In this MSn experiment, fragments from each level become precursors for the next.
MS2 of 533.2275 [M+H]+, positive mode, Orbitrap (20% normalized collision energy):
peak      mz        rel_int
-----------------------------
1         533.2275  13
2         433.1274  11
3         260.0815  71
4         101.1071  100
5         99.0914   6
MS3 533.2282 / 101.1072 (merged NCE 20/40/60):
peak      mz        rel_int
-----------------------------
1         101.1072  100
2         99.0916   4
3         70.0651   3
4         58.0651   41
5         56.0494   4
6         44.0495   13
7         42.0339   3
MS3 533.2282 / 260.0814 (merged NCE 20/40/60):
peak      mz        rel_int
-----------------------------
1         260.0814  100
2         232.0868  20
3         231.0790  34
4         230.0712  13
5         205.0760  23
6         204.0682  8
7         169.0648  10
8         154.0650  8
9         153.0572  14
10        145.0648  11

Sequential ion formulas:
C29H28F3N6O+, minus C24H15F3N4O gives C5H13N2+
C29H28F3N6O+, minus C13H18F3N3 gives C16H10N3O+
What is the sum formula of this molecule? C29H27F3N6O
What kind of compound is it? Anilides
Compound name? Ponatinib
Write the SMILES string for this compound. Cc1ccc(C(=O)Nc2ccc(CN3CCN(C)CC3)c(C(F)(F)F)c2)cc1C#Cc1cnc2cccnn12
